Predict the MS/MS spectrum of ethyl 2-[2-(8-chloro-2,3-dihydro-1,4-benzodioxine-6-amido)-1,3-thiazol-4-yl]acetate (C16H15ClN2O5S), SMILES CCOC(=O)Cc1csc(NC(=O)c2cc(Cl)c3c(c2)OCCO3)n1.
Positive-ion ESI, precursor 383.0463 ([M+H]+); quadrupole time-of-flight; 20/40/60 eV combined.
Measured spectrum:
383.047 27
309.010 6
197.001 100
169.005 13
140.974 26
113.016 5
112.979 9
CCS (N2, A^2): 267.6
